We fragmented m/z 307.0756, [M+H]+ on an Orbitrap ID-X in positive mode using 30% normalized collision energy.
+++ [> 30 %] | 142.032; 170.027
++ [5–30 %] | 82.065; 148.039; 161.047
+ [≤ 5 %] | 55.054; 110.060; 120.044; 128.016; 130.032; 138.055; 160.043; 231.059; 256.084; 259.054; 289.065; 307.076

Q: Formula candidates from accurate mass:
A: C14H12ClFN4O (-0.1 ppm), C8H20Cl2N4O2S (-0.3 ppm), C16H16Cl2N2 (-2.4 ppm), C8H13F3N2O7 (+2.7 ppm), C14H14N2O4S (+2.9 ppm); 36 CHNOPSFCl formulas within 5 ppm
Q: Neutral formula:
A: C14H14N2O4S
Q: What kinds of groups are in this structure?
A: amide; thioether; benzene ring
Q: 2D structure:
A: Cc1nc(SCC(=O)Nc2ccc3c(c2)OCO3)oc1C
